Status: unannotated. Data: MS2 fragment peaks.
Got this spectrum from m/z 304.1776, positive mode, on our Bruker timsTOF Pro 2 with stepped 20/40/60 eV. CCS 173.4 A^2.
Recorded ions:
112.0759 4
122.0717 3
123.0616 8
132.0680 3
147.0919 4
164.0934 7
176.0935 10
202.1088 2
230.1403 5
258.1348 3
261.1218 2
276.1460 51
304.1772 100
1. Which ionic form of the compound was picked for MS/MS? [M+H]+
2. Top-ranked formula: C15H21N5O2
3. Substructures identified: ester; aniline nitrogen; piperidine; pyrimidine
4. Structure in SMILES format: CCOC(=O)C1CCN(c2cc(CC)nc3ncnn23)CC1
